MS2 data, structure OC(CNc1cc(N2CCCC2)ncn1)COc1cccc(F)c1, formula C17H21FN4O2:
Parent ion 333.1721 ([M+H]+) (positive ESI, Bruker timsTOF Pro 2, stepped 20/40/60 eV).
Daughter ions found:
strong (>30%): 333.1738 | medium (5-30%): 221.1402; 205.1453; 203.1297; 189.1140; 178.1213; 177.1143; 150.0906; 149.0859 | weak (<5%): 121.0751
CCS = 184.6
